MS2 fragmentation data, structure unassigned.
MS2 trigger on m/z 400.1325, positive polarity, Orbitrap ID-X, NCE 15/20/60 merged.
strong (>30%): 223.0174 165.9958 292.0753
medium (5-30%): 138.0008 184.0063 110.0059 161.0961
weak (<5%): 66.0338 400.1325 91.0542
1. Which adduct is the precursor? [M+H]+
2. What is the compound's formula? C20H21N3O4S
3. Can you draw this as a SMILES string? COc1ccc(C2CCCN2C(=O)c2cc3c(=O)n(C)c(=O)n(C)c3s2)cc1
